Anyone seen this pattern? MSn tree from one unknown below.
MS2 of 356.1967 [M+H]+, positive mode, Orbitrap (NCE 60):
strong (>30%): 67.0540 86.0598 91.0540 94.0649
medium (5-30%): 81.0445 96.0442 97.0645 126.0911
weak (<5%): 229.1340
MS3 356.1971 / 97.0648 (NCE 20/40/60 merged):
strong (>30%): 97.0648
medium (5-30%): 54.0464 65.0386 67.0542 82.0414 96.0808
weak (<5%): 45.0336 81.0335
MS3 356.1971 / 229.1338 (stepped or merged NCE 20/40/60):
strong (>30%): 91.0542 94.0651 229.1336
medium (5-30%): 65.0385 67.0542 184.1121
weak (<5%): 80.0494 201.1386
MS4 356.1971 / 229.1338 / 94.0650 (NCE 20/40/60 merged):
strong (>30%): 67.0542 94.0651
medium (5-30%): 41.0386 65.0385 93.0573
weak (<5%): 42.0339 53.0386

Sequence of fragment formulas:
C20H26N3O3+, minus C14H17N3O2 gives C6H9O+
C20H26N3O3+, minus C6H9NO2 gives C14H17N2O+, minus C8H9NO gives C6H8N+
FORMULA	C20H25N3O3
SMILES	C(NC(=O)CN1CC(OC)CC1COc1cccnc1)c1ccccc1
